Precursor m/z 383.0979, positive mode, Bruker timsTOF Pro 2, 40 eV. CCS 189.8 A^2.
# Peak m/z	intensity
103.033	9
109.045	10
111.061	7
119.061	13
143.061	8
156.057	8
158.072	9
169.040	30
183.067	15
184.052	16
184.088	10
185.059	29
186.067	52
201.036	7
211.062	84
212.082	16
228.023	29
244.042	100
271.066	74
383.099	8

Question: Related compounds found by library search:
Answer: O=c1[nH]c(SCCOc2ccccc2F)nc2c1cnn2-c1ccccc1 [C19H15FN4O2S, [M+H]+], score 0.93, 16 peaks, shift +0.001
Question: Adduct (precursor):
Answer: [M+H]+
Question: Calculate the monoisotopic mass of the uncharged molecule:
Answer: 382.0900
Question: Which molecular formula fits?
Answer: C19H15FN4O2S
Question: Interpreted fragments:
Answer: 183.067 C10H7N4+, 111.061 C7H8F+, 109.045 C7H6F+
Question: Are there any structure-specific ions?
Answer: 109.045 = fluorobenzyl
Question: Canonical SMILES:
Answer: c1ccc(-n2ncc3c(=O)[nH]c(SCCOc4ccc(F)cc4)nc32)cc1
